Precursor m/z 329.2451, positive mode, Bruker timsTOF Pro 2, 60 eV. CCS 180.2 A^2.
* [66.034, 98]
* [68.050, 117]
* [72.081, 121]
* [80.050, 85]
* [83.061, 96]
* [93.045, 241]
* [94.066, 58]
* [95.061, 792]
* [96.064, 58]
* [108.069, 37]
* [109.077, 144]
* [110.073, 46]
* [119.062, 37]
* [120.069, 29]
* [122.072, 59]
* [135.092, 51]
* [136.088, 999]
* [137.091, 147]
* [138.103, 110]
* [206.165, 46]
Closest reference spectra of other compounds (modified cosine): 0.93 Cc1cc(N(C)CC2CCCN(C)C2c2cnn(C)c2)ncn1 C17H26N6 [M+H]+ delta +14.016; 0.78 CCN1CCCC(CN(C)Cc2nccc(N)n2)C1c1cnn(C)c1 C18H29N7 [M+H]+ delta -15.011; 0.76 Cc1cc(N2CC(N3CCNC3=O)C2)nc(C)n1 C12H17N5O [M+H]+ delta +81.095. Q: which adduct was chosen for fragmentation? [M+H]+. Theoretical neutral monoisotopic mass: 328.2375. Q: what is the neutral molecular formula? C18H28N6. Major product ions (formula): 138.103 C7H12N3+, 136.088 C7H10N3+, 109.077 C6H9N2+, 95.061 C5H7N2+, 93.045 C5H5N2+, 72.081 C4H10N+, 68.050 C4H6N+, 66.034 C4H4N+. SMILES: CCN1CCCC(CN(C)c2cc(C)ncn2)C1c1cnn(C)c1. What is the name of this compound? N-{[(2R,3S)-1-ethyl-2-(1-methyl-1H-pyrazol-4-yl)piperidin-3-yl]methyl}-N,6-dimethylpyrimidin-4-amine.
